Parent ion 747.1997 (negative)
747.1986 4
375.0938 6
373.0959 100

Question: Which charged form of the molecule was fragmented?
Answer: [2M-H]-
Question: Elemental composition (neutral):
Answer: C19H19ClN2O4
Question: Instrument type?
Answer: Bruker timsTOF Pro 2
Question: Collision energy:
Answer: 20 eV
Question: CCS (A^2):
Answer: 264.7
